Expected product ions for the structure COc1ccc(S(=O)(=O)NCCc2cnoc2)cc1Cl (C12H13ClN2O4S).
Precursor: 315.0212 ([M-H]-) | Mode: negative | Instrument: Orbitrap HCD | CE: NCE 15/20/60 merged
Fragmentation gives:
140.9986 389
204.9601 49
219.9833 999 C7H7ClNO3S-
287.0258 116 C11H12ClN2O3S-
315.0206 53 C12H12ClN2O4S-
